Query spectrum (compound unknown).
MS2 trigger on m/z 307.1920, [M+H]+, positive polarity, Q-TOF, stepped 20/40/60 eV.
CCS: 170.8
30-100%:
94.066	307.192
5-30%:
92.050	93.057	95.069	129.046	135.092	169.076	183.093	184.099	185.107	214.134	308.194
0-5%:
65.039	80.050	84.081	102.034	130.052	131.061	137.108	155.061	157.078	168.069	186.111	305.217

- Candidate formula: C19H22N4
- Structural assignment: CN(Cc1cccnc1)CC1CCN(c2ccc(C#N)cc2)C1
